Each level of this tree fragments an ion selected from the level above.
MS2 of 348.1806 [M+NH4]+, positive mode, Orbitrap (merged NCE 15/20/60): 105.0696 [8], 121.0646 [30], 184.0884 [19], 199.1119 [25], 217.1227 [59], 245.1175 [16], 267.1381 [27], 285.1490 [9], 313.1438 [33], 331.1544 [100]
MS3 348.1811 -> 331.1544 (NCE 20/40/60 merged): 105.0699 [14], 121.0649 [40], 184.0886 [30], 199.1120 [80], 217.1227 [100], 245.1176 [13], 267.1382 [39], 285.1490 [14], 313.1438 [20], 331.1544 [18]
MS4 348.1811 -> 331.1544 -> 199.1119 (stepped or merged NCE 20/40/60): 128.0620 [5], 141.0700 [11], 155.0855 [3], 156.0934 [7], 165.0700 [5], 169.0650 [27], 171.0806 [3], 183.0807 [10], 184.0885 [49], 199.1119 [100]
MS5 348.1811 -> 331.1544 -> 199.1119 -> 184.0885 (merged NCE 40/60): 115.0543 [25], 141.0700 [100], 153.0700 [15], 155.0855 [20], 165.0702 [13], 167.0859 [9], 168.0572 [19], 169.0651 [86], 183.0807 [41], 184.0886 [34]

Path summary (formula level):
C19H26NO5+ -(H3N)-> C19H23O5+ -(C5H8O4)-> C14H15O+ -(CH3)-> C13H12O+
Molecular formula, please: C19H22O5
Class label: Prenol lipids / Terpene lactones
What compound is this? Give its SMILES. CC1=CC(=O)CC2C1(O)CCC(C)C21CC(c2ccoc2)OC1=O
Putative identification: 5'-(furan-3-yl)-4a-hydroxy-4,7-dimethylspiro[5,6,7,8a-tetrahydro-1H-naphthalene-8,3'-oxolane]-2,2'-dione
It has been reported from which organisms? Croton schiedeanus
